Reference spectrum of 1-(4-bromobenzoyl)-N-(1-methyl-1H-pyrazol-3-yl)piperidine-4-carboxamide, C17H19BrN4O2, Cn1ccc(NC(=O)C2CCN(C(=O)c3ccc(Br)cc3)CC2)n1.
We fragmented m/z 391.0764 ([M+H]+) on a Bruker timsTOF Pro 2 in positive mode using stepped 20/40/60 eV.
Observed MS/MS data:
[98.071,40]; [148.087,4]; [154.950,39]; [182.945,100]; [266.018,16]; [294.013,21]; [391.076,29]
